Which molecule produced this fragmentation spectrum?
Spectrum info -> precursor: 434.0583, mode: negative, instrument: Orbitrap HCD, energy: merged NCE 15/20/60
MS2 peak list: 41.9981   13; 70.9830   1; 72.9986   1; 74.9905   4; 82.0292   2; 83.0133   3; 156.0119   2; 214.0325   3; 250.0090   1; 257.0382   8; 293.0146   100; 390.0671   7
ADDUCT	[M-H]-
NEUTRAL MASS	435.0656
PRECURSOR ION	C19H17ClN3O5S-
FRAGMENTS	390.0671 C18H17ClN3O3S-; 293.0146 C13H10ClN2O2S-; 41.9981 CNO-
NEUTRAL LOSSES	CO2 (carbon dioxide) to 390.0671
DIAGNOSTIC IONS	41.9981 = cyanate
FORMULA	C19H18ClN3O5S
RDBE	12
CLASS	Organic acids and derivatives > Carboxylic acids and derivatives > Amino acids, peptides, and analogues
GROUPS	carboxylic acid, amide, lactam, thioether, benzene ring, aryl chloride
SMILES	C(=O)(O)C1N2C(=O)C(NC(=O)c3c(-c4ccccc4Cl)noc3C)C2SC1(C)C
NAME	cloxacillin
